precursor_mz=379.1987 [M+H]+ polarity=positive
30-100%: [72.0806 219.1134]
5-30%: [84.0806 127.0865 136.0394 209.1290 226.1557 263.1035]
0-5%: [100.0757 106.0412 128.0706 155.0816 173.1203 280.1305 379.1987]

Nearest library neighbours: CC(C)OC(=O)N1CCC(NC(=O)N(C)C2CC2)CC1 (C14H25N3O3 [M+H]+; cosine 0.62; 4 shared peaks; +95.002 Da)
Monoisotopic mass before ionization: 378.1903
What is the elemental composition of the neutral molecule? C18H26N4O5
Groups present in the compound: amide, primary amine, nitro, carbamate, benzene ring, pyrrolidine
Which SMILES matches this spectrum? NC(CCCCNC(=O)OCc1ccc([N+](=O)[O-])cc1)C(=O)N1CCCC1
Instrument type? Orbitrap ID-X
Collision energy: NCE 30%
